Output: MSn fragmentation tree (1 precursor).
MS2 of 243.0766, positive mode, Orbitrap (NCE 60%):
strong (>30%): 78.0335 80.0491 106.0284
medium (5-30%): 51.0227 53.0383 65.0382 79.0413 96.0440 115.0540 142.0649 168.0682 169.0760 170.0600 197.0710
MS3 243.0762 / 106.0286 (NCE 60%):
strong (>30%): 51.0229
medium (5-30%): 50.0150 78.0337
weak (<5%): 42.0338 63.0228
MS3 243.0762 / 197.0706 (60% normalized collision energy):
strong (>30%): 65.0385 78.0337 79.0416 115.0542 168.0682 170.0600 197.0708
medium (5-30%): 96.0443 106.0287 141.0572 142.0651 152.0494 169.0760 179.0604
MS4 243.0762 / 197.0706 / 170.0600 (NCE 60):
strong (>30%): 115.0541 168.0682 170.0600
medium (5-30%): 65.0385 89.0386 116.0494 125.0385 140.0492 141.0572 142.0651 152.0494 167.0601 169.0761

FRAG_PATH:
C13H11N2O3+, minus C7H7NO2 gives C6H4NO+
C13H11N2O3+, minus CH2O2 gives C12H9N2O+, minus CHN gives C11H8NO+
{"adduct": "[M+H]+", "formula": "C13H10N2O3", "smiles": "O=C(O)c1cccc(NC(=O)c2cccnc2)c1"}
